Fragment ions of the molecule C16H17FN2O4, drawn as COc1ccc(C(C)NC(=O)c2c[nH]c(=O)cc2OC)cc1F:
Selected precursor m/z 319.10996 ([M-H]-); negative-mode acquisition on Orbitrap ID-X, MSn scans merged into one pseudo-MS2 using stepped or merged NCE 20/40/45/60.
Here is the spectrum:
64.01921:112[C4H2N-] 65.99821:95 81.02191:407[C4H3NO-] 82.00603:78 109.01682:921[C5H3NO2-] 118.02981:328 124.04017:751[C6H6NO2-] 137.01121:143[C6H3NO3-] 138.03585:116 154.01385:68 269.07294:123[C15H10FN2O2-] 319.11002:999[C16H16FN2O4-]
